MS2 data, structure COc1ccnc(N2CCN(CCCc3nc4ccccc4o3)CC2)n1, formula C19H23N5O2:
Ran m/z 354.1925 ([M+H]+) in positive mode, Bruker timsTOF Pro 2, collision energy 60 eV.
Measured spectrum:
s, over 30%: m/z 132.0453 [C8H6NO+] / 152.0828 [C7H10N3O+] / 160.0763 [C10H10NO+]
m, 5 to 30%: m/z 93.0344 / 95.0614 [C5H7N2+] / 96.0461 / 109.0405 [C5H5N2O+] / 178.0984 [C9H12N3O+]
